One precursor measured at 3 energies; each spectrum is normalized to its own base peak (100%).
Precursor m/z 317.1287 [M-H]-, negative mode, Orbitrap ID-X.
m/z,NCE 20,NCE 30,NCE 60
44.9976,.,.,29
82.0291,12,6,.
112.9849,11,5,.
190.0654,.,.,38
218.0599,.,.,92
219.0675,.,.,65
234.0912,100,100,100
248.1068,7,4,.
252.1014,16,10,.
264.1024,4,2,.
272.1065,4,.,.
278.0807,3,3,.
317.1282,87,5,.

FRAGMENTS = 234.0912 C16H12NO-; 219.0675 C15H9NO-; 218.0599 C15H8NO-; 190.0654 C14H8N-; 82.0291 C4H4NO-
FORMULA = C20H18N2O2
SMILES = COc1cccc(-c2cc(C(=O)NC3CC3)c3ccccc3n2)c1
